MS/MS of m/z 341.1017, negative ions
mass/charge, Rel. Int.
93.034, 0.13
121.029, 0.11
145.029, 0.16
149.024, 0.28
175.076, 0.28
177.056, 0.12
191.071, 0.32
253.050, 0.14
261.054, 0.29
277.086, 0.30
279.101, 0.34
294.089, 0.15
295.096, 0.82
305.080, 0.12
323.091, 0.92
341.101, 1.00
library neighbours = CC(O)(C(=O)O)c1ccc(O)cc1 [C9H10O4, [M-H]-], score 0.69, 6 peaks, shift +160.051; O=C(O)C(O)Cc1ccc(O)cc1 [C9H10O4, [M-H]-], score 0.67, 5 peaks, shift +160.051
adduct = [M-H]-
neutral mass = 342.1103
formula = C19H18O6
fragments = 323.091 C19H15O5-; 295.096 C18H15O4-; 279.101 C18H15O3-; 277.086 C18H13O3-; 261.054 C17H9O3-; 191.071 C11H11O3-; 175.076 C11H11O2-; 149.024 C8H5O3-
rdbe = 11
smiles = CC1CC(=O)C2=C(C1)C1OC1C1(O)C2C(=O)c2cccc(O)c2C1O
main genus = Streptomyces
instrument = Orbitrap ID-X
collision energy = NCE 20/30/60 merged
